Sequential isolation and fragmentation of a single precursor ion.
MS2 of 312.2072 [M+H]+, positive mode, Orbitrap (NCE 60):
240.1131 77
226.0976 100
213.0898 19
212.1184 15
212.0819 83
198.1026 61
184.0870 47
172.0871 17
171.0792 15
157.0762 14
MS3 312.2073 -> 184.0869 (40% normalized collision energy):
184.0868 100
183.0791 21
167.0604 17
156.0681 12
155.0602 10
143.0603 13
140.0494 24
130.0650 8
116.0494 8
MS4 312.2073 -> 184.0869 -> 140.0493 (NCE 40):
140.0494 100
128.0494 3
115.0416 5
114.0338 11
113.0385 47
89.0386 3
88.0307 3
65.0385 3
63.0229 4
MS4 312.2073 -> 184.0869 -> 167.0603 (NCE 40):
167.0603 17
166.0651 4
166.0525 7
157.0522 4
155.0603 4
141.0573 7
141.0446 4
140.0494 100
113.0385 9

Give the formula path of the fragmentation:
C19H26N3O+ -(C8H16O)-> C11H10N3+ -(CH4N2)-> C10H6N+
C19H26N3O+ -(C8H16O)-> C11H10N3+ -(H3N)-> C11H7N2+
1. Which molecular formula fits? C19H25N3O
2. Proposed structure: C(C)CCCc1nc(N)c(C#N)c(-c2ccco2)c1CCCC
